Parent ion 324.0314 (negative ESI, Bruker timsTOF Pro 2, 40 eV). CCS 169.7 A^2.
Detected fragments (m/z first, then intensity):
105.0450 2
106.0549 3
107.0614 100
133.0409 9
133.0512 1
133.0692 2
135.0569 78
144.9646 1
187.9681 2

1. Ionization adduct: [M-H]-
2. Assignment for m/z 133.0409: C7H5N2O-
3. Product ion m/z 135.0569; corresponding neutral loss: C7H5Cl2NO
4. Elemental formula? C14H13Cl2N3O2
5. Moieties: amide; benzene ring; imidazole; aryl chloride
6. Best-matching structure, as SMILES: O=C(NC1(c2ncc[nH]2)CCOC1)c1cccc(Cl)c1Cl
